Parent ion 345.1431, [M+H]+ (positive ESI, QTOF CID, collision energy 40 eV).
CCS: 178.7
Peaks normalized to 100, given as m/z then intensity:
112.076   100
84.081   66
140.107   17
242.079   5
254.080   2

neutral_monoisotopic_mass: 344.1348
Candidate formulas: C16H19F3N2O3 (+3.0 ppm), C14H24N4O2S2 (+5.1 ppm), C11H20N8O3S (-6.1 ppm); 71 CHNOPSFCl formulas within 10 ppm
So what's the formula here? C16H19F3N2O3
Fragment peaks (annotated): 242.079 C12H11F3NO+, 140.107 C8H14NO+, 112.076 C6H10NO+, 84.081 C5H10N+
Compound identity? N-[2-hydroxy-5-(trifluoromethyl)phenyl]-1-propanoylpiperidine-3-carboxamide
Top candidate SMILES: CCC(=O)N1CCCC(C(=O)Nc2cc(C(F)(F)F)ccc2O)C1
